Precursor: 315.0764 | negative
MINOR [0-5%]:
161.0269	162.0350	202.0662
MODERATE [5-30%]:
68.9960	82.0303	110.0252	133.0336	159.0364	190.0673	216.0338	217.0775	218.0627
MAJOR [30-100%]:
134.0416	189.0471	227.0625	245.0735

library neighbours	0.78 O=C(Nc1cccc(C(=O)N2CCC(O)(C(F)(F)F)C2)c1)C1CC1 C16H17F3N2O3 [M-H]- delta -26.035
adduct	[M-H]-
candidate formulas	C10H18ClFN2O6 (-0.2 ppm), C14H12F4N2O2 (+0.6 ppm), C13H18FN2O2PS (+8.3 ppm); 68 CHNOPSFCl formulas within 10 ppm
formula	C14H12F4N2O2
precursor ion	C14H11F4N2O2-
smiles	O=C(c1cc2c(F)cccc2[nH]1)N1CCC(O)(C(F)(F)F)C1
instrument	Bruker timsTOF Pro 2
collision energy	40 eV
ccs	160.2
